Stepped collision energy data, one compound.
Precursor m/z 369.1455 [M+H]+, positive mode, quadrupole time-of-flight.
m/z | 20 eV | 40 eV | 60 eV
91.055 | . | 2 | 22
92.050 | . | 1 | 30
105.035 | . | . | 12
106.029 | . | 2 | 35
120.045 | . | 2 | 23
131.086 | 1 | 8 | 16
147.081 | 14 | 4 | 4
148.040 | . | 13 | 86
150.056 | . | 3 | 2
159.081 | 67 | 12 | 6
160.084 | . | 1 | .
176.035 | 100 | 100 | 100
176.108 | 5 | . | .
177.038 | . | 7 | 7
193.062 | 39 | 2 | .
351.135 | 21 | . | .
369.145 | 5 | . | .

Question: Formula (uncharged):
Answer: C20H20N2O5
Question: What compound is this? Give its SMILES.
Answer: Cc1cccc(CC(CNC(=O)c2ccc3c(c2)OCC(=O)N3)C(=O)O)c1
Question: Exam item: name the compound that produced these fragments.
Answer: 2-[(3-methylphenyl)methyl]-3-[(3-oxo-3,4-dihydro-2H-1,4-benzoxazin-7-yl)formamido]propanoic acid
